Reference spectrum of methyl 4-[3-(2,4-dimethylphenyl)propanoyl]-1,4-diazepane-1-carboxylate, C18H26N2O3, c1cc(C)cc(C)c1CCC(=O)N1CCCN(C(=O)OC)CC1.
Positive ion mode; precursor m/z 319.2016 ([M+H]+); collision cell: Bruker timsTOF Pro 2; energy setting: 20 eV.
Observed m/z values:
+++, over 30%: 319.202 / 159.113 | ++, 5 to 30%: 287.176 / 127.087 / 119.086 | +, up to 5%: 133.101
Collision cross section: 173.6
